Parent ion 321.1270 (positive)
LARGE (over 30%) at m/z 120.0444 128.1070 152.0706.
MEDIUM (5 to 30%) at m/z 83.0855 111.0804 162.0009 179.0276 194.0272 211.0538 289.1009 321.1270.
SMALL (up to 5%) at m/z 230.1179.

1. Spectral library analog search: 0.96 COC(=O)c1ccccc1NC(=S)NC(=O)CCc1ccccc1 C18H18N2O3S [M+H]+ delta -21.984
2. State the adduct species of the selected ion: [M+H]+
3. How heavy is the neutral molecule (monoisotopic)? 320.1195
4. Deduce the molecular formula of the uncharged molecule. C16H20N2O3S
5. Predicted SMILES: COC(=O)c1ccccc1NC(=S)NC(=O)C1CCCCC1
6. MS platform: Orbitrap ID-X
7. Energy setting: NCE 15%
